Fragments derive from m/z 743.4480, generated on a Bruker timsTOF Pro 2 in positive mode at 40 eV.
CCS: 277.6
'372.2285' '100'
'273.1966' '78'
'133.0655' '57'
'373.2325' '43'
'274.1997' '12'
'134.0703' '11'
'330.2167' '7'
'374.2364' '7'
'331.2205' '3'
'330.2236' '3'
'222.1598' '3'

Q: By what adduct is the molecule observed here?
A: [2M+H]+
Q: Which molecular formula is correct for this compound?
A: C21H29N3O3
Q: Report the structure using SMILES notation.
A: CC(=O)NCC(=O)N1CCCC2CN(C(=O)c3cccc(C)c3C)CCC21
